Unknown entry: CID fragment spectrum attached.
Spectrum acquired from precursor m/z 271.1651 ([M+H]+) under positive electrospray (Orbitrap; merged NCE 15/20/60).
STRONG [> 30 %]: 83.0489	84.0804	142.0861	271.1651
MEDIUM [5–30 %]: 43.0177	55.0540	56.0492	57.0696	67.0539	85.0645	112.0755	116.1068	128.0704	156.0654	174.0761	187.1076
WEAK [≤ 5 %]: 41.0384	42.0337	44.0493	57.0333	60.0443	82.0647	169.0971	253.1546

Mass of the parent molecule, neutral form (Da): 270.1580. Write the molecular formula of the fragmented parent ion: C13H23N2O4+. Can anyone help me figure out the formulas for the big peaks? 142.0861 C7H12NO2+; 128.0704 C6H10NO2+; 116.1068 C6H14NO+; 84.0804 C5H10N+; 83.0489 C5H7O+; 67.0539 C5H7+; 57.0696 C4H9+; 56.0492 C3H6N+. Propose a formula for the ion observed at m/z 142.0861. C7H12NO2+. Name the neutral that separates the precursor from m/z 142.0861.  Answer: C6H11NO2. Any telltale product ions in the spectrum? 84.0804 = tetrahydropyridinium (piperidine type), 57.0696 = butyl cation. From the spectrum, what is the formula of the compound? C13H22N2O4. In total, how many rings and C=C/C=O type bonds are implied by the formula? 4. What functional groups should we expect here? carboxylic acid; urea; piperidine. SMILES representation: CN(C(=O)N1CCCC(C(=O)O)C1)C1CCOCC1.
